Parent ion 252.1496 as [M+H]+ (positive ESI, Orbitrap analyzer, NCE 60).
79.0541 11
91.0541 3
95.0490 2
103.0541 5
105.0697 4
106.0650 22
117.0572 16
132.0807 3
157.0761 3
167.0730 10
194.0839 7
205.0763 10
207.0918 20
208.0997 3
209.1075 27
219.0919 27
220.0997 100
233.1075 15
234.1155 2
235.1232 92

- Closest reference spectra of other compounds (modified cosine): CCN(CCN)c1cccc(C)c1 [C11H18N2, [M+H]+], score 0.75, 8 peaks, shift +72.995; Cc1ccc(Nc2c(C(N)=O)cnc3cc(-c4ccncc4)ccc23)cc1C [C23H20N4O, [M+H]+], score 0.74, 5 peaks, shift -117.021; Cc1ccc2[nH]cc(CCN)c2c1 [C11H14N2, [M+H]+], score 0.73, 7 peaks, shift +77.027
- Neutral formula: C16H17N3
- Neutral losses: H3N (ammonia) to 235.1232
- Groups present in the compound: primary amine; benzene ring; imidazole
- What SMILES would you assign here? Cc1cccc2nc(C(C)N)n(-c3ccccc3)c12
- Which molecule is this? (R)-1-(7-METHYL-1-PHENYL-1H-BENZO[D]IMIDAZOL-2-YL)ETHANAMINE
